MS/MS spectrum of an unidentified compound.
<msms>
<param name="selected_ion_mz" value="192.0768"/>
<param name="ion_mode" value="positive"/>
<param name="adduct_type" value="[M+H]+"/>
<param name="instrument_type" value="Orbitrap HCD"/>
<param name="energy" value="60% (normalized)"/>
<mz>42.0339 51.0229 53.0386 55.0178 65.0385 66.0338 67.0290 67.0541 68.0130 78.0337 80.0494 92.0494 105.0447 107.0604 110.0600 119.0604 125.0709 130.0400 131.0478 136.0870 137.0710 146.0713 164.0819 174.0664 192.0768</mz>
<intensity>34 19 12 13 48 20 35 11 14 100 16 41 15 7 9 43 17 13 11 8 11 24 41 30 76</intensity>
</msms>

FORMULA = C9H9N3O2
SMILES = Cc1cc(C)n2ncc(C(=O)O)c2n1
NAME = 5,7-dimethylpyrazolo[1,5-a]pyrimidine-3-carboxylic acid
